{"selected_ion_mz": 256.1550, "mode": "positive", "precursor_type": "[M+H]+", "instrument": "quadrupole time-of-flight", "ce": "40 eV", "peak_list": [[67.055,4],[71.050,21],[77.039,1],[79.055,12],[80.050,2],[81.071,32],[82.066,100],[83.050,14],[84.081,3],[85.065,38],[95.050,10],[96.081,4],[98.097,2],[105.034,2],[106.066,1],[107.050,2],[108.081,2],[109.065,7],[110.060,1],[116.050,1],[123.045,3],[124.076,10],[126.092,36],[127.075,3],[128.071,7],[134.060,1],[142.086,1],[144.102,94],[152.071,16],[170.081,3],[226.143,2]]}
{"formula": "C13H21NO4", "smiles": "O=C(O)CC1CCN(C(=O)CC2CCCO2)CC1"}
